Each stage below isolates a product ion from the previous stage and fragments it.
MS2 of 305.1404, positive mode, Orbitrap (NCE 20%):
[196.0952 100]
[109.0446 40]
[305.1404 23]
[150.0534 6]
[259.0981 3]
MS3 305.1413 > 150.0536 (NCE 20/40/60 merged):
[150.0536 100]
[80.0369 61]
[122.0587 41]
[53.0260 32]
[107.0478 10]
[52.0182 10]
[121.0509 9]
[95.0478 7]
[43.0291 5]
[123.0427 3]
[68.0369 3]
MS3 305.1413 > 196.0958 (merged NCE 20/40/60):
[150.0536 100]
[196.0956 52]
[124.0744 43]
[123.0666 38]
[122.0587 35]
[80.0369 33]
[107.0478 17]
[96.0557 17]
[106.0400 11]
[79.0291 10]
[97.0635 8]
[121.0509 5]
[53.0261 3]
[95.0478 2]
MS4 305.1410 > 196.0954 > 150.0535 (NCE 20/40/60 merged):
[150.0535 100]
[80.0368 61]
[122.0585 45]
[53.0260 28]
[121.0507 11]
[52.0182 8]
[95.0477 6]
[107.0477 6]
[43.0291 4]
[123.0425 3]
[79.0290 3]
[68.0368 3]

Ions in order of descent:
C15H18FN4O2+ -(C9H12FO)-> C6H6N4O+
C15H18FN4O2+ -(C7H6F)-> C8H12N4O2+ -(C2H6O)-> C6H6N4O+
Q: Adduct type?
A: [M+H]+
Q: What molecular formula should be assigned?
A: C15H17FN4O2
Q: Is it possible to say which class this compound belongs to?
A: Benzene and substituted derivatives / Benzylamines
Q: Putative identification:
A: Flupirtine
Q: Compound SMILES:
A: CCOC(=O)Nc1ccc(NCc2ccc(F)cc2)nc1N
